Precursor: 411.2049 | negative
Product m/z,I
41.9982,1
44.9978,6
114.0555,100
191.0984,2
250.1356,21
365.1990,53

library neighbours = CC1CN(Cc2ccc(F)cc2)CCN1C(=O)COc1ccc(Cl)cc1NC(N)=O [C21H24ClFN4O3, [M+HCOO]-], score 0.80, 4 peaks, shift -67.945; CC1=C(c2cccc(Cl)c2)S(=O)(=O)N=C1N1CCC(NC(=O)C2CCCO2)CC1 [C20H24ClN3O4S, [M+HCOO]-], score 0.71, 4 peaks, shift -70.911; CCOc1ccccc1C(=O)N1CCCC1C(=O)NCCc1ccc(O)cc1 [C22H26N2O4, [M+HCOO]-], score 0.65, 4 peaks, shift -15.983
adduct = [M+HCOO]-
neutral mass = 366.2067
formula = C18H27FN4O3
fragments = 365.1990 C18H26FN4O3-, 250.1356 C13H17FN3O-, 114.0555 C5H8NO2-
neutral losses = CH2O2 (formic acid from the adduct) to 365.1990
smiles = CC(=O)N1CCCN(c2ccc(F)cc2NC(=O)NC(C)(C)CO)CC1
instrument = Orbitrap ID-X
collision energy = NCE 20%
